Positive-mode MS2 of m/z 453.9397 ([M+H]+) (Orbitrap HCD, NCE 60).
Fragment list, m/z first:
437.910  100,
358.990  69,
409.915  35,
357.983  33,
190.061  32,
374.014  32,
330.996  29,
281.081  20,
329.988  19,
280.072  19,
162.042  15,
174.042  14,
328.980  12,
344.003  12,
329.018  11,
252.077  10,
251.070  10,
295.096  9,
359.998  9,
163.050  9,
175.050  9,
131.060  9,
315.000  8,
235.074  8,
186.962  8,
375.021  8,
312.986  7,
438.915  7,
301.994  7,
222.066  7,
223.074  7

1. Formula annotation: C16H13Br2N3O3
2. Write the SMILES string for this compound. COc1cc2ncnc(Nc3cc(Br)c(O)c(Br)c3)c2cc1OC
3. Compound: WHI-P97
